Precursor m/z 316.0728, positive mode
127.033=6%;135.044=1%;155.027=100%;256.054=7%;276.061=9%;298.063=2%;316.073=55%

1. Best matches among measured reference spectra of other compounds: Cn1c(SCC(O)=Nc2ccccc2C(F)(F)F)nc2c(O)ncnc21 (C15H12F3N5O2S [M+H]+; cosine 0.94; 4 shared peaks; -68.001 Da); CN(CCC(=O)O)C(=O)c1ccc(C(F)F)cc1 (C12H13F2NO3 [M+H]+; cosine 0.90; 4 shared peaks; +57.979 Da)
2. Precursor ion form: [M+H]+
3. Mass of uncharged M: 315.0653
4. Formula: C13H12F3N3OS
5. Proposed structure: Cn1ccnc1SCC(=O)Nc1ccccc1C(F)(F)F
6. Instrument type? Orbitrap ID-X
7. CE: 20% (normalized)
